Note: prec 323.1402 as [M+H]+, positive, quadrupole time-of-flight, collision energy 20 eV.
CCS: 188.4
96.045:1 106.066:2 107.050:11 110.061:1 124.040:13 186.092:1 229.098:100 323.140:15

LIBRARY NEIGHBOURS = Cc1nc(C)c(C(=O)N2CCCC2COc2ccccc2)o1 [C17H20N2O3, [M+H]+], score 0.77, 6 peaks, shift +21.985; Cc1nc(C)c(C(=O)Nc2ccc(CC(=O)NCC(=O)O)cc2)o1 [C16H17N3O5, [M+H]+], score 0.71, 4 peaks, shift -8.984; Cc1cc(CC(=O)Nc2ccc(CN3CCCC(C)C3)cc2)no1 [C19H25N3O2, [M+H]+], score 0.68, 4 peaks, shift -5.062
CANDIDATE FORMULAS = C11H20ClFN6O2 (+2.8 ppm), C19H18N2O3 (+3.7 ppm), C13H19N6O2P (+6.9 ppm); 47 CHNOPSFCl formulas within 10 ppm
FORMULA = C19H18N2O3
FRAGMENTS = 229.098 C13H13N2O2+; 124.040 C6H6NO2+; 107.050 C7H7O+
RDBE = 12
NAME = 2,4-dimethyl-N-[4-(phenoxymethyl)phenyl]-1,3-oxazole-5-carboxamide
SMILES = Cc1nc(C)c(C(=O)Nc2ccc(COc3ccccc3)cc2)o1
